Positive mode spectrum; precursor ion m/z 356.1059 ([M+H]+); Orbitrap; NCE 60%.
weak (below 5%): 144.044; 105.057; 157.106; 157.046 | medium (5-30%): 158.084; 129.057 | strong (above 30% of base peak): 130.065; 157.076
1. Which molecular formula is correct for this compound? C18H17N3O3S
2. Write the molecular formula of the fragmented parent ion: C18H18N3O3S+
3. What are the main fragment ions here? 158.084 C10H10N2+; 157.076 C10H9N2+; 130.065 C9H8N+
4. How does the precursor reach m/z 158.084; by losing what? C8H8NO3S
5. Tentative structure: CNC(=O)c1ccc(S(=O)(=O)N(C)c2cccc3cccnc23)cc1
